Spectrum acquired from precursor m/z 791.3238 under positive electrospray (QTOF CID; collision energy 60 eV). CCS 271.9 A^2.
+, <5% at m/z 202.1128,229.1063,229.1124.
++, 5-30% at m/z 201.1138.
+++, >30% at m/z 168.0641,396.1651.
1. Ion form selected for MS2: [2M+H]+
2. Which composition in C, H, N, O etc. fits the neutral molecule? C18H20F3N5O2
3. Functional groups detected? amide, tertiary amine, benzene ring, morpholine, trifluoromethyl
4. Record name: 3-{3-phenyl-5H,6H,7H,8H-[1,2,4]triazolo[4,3-a]pyrazine-7-carbonyl}-4-(2,2,2-trifluoroethyl)morpholine
5. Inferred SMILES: O=C(C1COCCN1CC(F)(F)F)N1CCn2c(nnc2-c2ccccc2)C1
